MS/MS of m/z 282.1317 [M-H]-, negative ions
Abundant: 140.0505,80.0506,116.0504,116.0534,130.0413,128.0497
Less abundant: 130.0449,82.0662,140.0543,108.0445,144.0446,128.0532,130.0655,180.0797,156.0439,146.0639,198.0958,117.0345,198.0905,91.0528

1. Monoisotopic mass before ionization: 283.1384
2. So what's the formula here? C15H19F2NO2
3. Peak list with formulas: 140.0505 C10H6N-, 130.0413 C9H6O-, 128.0497 C9H6N-, 116.0534 C5H7FNO-, 116.0504 C8H6N-, 108.0445 C6H6NO-, 82.0662 C5H8N-, 80.0506 C5H6N-
4. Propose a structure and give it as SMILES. CC(C)(CC(F)F)C(=O)NC1c2ccccc2CC1O
5. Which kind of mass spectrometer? Bruker timsTOF Pro 2
6. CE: 60 eV
7. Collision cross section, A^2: 162.2
